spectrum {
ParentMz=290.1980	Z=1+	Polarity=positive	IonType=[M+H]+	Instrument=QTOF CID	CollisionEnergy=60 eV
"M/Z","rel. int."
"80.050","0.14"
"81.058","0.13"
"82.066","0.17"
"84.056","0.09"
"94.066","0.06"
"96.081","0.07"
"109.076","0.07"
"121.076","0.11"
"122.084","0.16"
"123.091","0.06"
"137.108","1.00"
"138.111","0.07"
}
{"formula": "C15H23N5O", "smiles": "Cc1nn(C)c(C)c1C(C)C(=O)Nc1ccnn1C(C)C"}
